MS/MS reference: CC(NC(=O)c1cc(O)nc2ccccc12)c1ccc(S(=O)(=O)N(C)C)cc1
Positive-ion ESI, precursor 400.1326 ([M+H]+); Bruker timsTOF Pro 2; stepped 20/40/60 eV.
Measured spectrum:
- [103.055:5]
- [116.050:11]
- [121.065:4]
- [128.050:10]
- [133.089:4]
- [144.045:9]
- [148.113:49]
- [171.056:7]
- [172.040:14]
- [189.067:50]
- [212.075:16]
- [246.092:4]
- [274.088:5]
- [291.113:8]
- [355.076:18]
- [400.134:100]
